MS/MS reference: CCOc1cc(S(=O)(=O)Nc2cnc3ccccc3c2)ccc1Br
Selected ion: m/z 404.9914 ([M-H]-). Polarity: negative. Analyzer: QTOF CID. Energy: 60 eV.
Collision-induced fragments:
mz 78.9198; ab 100
mz 143.0621; ab 4
mz 143.0656; ab 5
mz 169.9368; ab 21
mz 185.9309; ab 8
mz 232.0622; ab 3
mz 284.9796; ab 6
mz 284.9843; ab 5
Ion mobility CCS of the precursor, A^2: 185.7
